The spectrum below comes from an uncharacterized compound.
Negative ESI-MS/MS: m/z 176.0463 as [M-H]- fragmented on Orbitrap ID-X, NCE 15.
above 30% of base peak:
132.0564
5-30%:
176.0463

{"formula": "C8H7N3O2", "rdbe": "7", "smiles": "Cc1nnc2ccc(C(=O)O)cn12", "name": "3-methyl-[1,2,4]triazolo[4,3-a]pyridine-6-carboxylic acid"}
